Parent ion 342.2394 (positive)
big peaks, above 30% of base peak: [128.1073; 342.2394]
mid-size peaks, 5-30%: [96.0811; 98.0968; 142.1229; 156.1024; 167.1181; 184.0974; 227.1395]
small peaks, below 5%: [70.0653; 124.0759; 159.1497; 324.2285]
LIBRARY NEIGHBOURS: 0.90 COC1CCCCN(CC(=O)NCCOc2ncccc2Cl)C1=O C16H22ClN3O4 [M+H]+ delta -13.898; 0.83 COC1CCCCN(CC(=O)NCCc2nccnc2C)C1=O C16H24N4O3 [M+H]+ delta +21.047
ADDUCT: [M+H]+
NEUTRAL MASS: 341.2315
CANDIDATE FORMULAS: C10H31N9O2S (-0.1 ppm), C17H31N3O4 (+2.0 ppm), C17H32ClN5 (-7.3 ppm), C16H34F2NO2P (+7.6 ppm), C15H30F3N3O2 (+9.1 ppm); 19 CHNOPSFCl formulas within 10 ppm
FORMULA: C17H31N3O4
FRAGMENTS: 156.1024 C8H14NO2+, 128.1073 C7H14NO+, 98.0968 C6H12N+
GROUPS: amide; lactam; methoxy; tertiary amine; morpholine
SMILES: COC1CCCCN(CC(=O)NCCN2CCOCC2(C)C)C1=O
INSTRUMENT: Bruker timsTOF Pro 2
COLLISION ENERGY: 20/40/60 eV combined
CCS: 175.3
